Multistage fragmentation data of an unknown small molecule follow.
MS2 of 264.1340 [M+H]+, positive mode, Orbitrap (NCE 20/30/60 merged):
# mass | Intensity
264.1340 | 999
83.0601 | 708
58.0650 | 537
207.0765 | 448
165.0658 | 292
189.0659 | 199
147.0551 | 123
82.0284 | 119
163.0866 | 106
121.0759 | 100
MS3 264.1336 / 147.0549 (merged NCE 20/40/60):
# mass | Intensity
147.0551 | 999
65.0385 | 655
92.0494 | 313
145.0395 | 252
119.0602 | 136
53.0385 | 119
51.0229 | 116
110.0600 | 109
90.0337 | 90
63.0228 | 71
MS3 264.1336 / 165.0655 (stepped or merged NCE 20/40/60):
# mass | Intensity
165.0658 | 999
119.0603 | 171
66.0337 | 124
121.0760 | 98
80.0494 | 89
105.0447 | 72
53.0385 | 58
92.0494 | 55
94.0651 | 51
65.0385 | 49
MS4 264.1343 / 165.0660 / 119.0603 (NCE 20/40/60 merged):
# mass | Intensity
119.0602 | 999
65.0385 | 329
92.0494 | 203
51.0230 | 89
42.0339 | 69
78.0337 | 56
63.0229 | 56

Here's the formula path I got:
C13H18N3O3+, minus C5H11NO2 gives C8H7N2O+
C13H18N3O3+, minus C5H9NO gives C8H9N2O2+, minus CH2O2 gives C7H7N2+
Formula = C13H17N3O3
Smiles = Cn1nccc1C1C(C(=O)O)CCC(=O)N1C1CC1
